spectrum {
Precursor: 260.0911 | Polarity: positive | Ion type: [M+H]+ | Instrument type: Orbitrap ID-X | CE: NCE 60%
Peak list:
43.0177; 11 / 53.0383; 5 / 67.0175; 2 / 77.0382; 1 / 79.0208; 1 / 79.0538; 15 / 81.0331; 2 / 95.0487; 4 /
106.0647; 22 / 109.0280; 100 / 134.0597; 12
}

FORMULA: C14H13NO4
SMILES: Cc1cccc(C(=O)O)c1NC(=O)c1ccoc1C
NAME: 3-methyl-2-(2-methylfuran-3-amido)benzoic acid
